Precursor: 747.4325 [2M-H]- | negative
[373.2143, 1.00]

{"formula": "C21H30N2O4", "instrument": "Bruker timsTOF Pro 2", "collision_energy": "40 eV", "ccs": "277.6"}
